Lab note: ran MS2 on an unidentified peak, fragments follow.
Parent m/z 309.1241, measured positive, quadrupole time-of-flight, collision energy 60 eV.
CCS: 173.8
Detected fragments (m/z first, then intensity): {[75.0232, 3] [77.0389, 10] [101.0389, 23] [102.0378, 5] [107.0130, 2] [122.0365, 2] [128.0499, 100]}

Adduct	[M+H]+
Neutral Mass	308.1161
Precursor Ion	C18H17N2O3+
Formula	C18H16N2O3
Smiles	COc1cc(NC(=O)c2nccc3ccccc23)cc(OC)c1
